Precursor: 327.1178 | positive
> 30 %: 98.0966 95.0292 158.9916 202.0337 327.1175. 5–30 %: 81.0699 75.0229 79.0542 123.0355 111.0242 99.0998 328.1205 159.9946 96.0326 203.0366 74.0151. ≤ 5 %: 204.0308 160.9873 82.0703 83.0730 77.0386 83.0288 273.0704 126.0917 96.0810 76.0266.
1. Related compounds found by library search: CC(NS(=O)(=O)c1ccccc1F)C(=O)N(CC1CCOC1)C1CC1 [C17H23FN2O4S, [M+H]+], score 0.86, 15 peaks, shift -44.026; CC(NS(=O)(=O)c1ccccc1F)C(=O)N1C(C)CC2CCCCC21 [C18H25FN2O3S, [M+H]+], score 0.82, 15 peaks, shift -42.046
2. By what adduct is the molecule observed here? [M+H-CH3OH]+
3. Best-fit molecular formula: C16H23FN2O4S
4. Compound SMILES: O=C(NC(C)C(OC)C1CC1)C(C)NS(=O)(=O)c1ccccc1F
5. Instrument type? Bruker timsTOF Pro 2
6. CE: stepped 20/40/60 eV
7. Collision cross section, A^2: 171.5
